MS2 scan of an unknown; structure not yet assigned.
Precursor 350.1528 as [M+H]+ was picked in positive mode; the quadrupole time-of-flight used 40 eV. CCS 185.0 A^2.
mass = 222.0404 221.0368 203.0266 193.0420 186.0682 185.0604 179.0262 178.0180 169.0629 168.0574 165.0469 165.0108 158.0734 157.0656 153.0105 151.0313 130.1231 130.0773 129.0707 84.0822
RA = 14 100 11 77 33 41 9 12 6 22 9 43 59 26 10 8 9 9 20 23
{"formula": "C19H24ClNO3", "smiles": "CCOC1CCN(C(=O)C2CC23CCOc2ccc(Cl)cc23)CC1"}
